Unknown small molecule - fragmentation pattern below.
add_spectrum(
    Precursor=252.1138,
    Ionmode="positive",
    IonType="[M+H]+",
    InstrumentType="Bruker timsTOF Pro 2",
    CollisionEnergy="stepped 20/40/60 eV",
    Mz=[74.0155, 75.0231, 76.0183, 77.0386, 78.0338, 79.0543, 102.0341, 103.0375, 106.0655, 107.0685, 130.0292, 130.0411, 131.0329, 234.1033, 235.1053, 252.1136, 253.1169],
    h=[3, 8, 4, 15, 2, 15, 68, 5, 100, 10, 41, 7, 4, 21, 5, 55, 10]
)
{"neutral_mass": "251.1059", "precursor_ion": "C15H14N3O+", "fragments": "234.1033 C15H12N3+; 130.0292 C8H4NO+; 106.0655 C7H8N+; 102.0341 C7H4N+; 79.0543 C6H7+; 77.0386 C6H5+; 76.0183 C5H2N+; 75.0231 C6H3+", "neutral_losses": "H2O (water) to 234.1033", "diagnostic_ions": "77.0386 = phenyl", "formula": "C15H13N3O", "rdbe": "11", "groups": "amide; nitrile; benzene ring; pyridine", "smiles": "O=C(NCc1ncccc1C)c1cccc(C#N)c1"}
